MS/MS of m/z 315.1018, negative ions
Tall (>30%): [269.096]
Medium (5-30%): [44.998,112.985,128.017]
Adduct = [M+HCOO]-
Formula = C12H18N2O3S
Fragments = 269.096 C12H17N2O3S-
Neutral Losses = CH2O2 (formic acid from the adduct) to 269.096
Smiles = CC(O)c1ncc(C(=O)NC2(C)CCOCC2)s1
Instrument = Orbitrap ID-X
Collision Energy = NCE 15
